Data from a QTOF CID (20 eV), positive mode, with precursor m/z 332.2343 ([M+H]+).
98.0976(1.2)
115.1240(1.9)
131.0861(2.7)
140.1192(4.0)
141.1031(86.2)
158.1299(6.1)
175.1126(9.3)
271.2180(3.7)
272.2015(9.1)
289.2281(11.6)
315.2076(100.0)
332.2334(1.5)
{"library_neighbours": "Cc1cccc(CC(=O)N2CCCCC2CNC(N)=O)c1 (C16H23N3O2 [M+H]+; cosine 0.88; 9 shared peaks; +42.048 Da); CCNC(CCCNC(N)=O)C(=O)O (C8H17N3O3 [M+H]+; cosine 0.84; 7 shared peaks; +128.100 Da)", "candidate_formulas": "C19H29N3O2 (+3.2 ppm), C9H27F2N9O2 (+4.4 ppm), C16H33N3O2S (-7.0 ppm), C12H26FN9O (+7.8 ppm), C16H30F5N (-8.5 ppm); 13 CHNOPSFCl formulas within 10 ppm", "formula": "C19H29N3O2", "groups": "amide; urea; benzene ring; piperidine", "name": "({1-[5-(4-methylphenyl)pentanoyl]piperidin-2-yl}methyl)urea", "smiles": "Cc1ccc(CCCCC(=O)N2CCCCC2CNC(N)=O)cc1"}
